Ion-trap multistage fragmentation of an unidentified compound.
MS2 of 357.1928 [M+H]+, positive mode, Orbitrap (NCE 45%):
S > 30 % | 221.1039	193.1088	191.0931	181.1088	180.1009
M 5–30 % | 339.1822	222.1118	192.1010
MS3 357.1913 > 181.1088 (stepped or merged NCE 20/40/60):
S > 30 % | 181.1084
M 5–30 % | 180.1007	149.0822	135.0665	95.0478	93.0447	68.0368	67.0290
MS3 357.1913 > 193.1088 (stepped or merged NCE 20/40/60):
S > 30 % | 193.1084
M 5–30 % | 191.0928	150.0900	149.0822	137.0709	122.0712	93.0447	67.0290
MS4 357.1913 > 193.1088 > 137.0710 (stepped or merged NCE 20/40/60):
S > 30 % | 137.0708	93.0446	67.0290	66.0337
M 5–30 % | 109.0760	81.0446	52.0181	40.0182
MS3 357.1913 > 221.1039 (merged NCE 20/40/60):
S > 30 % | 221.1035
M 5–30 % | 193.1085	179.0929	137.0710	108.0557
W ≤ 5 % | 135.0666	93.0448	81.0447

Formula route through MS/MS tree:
C19H25N4O3+ -(C11H12O2)-> C8H13N4O+
C19H25N4O3+ -(C10H12O2)-> C9H13N4O+ -(C2H4N2)-> C7H9N2O+
C19H25N4O3+ -(C9H12O)-> C10H13N4O2+
1. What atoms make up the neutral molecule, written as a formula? C19H24N4O3
2. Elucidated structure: CC(C)c1ccc(OCC(=O)Nc2cc(N3CCOCC3)ncn2)cc1
